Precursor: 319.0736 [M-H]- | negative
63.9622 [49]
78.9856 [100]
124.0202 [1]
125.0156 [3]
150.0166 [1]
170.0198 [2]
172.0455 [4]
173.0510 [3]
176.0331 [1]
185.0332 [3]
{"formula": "C13H15F3N2O2S", "smiles": "CC(CCS(C)(=O)=O)Nc1ccc(C(F)(F)F)c(C#N)c1", "instrument": "Bruker timsTOF Pro 2", "collision_energy": "60 eV", "ccs": "164.0"}
